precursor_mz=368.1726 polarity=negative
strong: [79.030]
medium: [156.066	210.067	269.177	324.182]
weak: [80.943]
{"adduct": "[M-H]-", "candidate_formulas": "C15H28FNO8 (-0.1 ppm), C19H23N5O3 (-0.6 ppm), C15H27F3N3O2P (+1.6 ppm); 52 CHNOPSFCl formulas within 10 ppm", "formula": "C19H23N5O3", "rdbe": "11", "smiles": "CCN1CCN(Cc2ccc(NC(=O)c3cnc(C(=O)O)cn3)cc2)CC1", "instrument": "Bruker timsTOF Pro 2", "collision_energy": "40 eV", "ccs": "223.5"}
